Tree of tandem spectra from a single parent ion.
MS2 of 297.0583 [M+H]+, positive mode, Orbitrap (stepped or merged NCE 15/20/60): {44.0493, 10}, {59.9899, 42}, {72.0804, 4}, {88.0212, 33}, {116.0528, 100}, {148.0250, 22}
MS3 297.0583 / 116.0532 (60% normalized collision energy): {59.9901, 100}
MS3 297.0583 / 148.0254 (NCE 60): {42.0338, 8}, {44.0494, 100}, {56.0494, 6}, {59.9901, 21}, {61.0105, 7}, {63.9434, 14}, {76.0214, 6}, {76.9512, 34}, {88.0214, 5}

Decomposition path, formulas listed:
C10H21N2S4+, minus C5H11NS3 gives C5H10NS+
C10H21N2S4+, minus C5H11NS2 gives C5H10NS2+
1. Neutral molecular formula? C10H20N2S4
2. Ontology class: Amines
3. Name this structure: disulfiram
4. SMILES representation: S(SC(=S)N(CC)CC)C(=S)N(CC)CC
